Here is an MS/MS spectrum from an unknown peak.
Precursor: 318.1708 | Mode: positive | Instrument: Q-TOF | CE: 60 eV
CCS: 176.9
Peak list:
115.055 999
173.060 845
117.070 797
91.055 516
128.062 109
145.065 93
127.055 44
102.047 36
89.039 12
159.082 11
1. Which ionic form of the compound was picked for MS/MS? [M+H]+
2. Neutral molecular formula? C18H23NO4
3. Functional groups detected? amide; alcohol; methoxy; benzene ring; piperidine; furan
4. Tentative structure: COCC1(O)CCN(C(=O)c2oc3c(C)cccc3c2C)CC1
